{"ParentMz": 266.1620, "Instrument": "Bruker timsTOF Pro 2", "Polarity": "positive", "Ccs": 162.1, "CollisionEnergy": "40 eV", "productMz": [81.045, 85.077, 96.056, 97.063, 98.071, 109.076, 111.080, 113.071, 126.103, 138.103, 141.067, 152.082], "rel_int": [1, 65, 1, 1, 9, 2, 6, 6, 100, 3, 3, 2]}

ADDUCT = [M+H]+
NEUTRAL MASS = 265.1539
PRECURSOR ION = C12H20N5O2+
FORMULA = C12H19N5O2
GROUPS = amide; lactam; secondary amine; piperazine; pyrazole
SMILES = CCc1cc(NC(=O)CN2CCNCC2=O)n(C)n1
